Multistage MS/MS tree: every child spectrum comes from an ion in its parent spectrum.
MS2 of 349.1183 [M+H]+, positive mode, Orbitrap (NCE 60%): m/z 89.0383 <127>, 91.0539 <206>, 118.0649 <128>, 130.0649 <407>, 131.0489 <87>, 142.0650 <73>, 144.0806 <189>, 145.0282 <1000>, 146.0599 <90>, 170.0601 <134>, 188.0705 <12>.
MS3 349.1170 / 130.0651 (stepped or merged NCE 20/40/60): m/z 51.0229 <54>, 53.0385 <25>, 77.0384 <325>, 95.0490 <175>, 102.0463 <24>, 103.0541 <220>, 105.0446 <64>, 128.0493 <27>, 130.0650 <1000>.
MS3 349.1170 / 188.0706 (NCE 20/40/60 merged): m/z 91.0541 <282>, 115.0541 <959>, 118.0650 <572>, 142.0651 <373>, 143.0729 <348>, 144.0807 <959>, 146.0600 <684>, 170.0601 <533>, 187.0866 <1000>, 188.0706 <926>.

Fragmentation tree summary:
C20H17N2O4+, minus C11H9NO4 gives C9H8N+
C20H17N2O4+, minus C9H7NO2 gives C11H10NO2+
{"formula": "C20H16N2O4", "smiles": "C(=O)(NC(Cc1c[nH]c2ccccc12)C(=O)O)c1cc2ccccc2o1"}
